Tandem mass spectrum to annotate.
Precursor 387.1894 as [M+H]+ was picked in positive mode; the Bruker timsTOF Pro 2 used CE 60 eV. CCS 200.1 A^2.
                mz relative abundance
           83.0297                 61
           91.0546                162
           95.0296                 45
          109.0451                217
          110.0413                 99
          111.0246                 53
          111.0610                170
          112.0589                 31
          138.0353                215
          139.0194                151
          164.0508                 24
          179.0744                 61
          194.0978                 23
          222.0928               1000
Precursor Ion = C19H26F3N2O3+
Fragments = 222.0928 C12H13FNO2+; 138.0353 C7H5FNO+; 111.0610 C7H8F+; 109.0451 C7H6F+; 83.0297 C5H4F+
Formula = C19H25F3N2O3
Rdbe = 7
Groups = amide; alcohol; benzene ring; aryl fluoride
Smiles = C1CC(F)(F)CCC1(O)CNC(=O)c1cc(NC(=O)C(C)(C)C)ccc1F
